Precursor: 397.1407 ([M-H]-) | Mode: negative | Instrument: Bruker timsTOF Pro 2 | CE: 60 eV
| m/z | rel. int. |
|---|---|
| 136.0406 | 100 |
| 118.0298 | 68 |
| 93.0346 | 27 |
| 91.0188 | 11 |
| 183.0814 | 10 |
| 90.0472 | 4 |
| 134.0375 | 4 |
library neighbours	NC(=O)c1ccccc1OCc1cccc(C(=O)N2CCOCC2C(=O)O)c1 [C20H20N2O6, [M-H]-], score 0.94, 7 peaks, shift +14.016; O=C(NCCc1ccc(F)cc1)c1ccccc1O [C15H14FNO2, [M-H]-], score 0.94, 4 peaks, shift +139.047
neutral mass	398.1478
formula	C21H22N2O6
fragments	183.0814 C13H11O-, 136.0406 C7H6NO2-, 118.0298 C7H4NO-, 93.0346 C6H5O-, 91.0188 C6H3O-
smiles	NC(=O)c1ccccc1OCc1cccc(C(=O)N2CCOC(CC(=O)O)C2)c1
